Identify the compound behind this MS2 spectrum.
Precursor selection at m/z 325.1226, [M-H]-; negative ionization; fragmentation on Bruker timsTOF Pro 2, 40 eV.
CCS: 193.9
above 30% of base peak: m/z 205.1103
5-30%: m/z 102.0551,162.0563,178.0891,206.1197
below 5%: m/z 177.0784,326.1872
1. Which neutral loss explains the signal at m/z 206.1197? C3H5NO2S
2. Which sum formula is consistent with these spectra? C15H22N2O4S
3. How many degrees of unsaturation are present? 6
4. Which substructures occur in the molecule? amide, sulfonamide, benzene ring
5. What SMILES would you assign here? c1(C)c(NC(=O)COCC)ccc(C)c1S(=O)(=O)NC1CC1
